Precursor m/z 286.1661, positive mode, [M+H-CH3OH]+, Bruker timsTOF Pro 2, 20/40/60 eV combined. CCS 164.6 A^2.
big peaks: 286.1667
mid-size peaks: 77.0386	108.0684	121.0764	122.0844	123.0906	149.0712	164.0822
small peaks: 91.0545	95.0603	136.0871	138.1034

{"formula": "C16H23N5O2", "fragments": "164.0822 C8H10N3O+; 149.0712 C8H9N2O+; 123.0906 C7H11N2+; 122.0844 C7H10N2+; 121.0764 C7H9N2+; 108.0684 C6H8N2+; 95.0603 C5H7N2+", "groups": "amide, methoxy, pyrazole", "smiles": "CCc1nnc(C)cc1C(=O)Nc1c(C)nn(CCOC)c1C"}
